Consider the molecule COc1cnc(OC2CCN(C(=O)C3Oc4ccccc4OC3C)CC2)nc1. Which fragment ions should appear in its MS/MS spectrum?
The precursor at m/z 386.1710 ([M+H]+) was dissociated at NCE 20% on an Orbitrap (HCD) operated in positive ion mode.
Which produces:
84.080, 15 C5H10N+; 127.050, 29 C5H7N2O2+; 149.059, 6 C9H9O2+; 152.106, 2 C9H14NO+; 178.086, 2 C10H12NO2+; 206.081, 6 C11H12NO3+; 232.133, 9 C14H18NO2+; 258.112, 3 C15H16NO3+; 260.128, 100 C15H18NO3+; 386.171, 4 C20H24N3O5+
